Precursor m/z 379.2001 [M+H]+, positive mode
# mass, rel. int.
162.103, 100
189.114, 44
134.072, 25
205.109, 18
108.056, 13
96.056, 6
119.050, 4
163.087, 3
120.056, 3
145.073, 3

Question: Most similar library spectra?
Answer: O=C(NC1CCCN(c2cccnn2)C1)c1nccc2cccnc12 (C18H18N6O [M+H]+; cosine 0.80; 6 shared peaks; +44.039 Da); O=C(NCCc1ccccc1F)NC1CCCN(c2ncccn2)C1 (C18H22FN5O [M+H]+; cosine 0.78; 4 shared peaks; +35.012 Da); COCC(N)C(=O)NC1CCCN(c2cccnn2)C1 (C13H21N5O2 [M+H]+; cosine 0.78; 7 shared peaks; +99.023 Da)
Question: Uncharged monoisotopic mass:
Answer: 378.1917
Question: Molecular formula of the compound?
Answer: C19H22N8O
Question: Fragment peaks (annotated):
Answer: 189.114 C10H13N4+; 162.103 C9H12N3+; 134.072 C7H8N3+
Question: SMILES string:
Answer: Cc1ccc(-c2nnn(CC(=O)NC3CCCN(c4cccnn4)C3)n2)cc1
Question: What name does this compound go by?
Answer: 2-[5-(4-methylphenyl)-2H-1,2,3,4-tetrazol-2-yl]-N-[1-(pyridazin-3-yl)piperidin-3-yl]acetamide
Question: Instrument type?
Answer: Bruker timsTOF Pro 2
Question: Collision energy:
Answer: 40 eV
Question: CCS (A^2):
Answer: 183.9
